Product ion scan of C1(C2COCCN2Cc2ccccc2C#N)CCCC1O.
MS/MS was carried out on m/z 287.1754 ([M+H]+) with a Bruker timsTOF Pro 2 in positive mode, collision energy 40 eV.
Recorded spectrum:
116.0501;100%  159.0925;22%  201.1030;22%  85.0531;8%  173.0720;7%  177.1036;7%  89.0393;6%  153.1154;4%  173.1080;4%  145.0773;4%
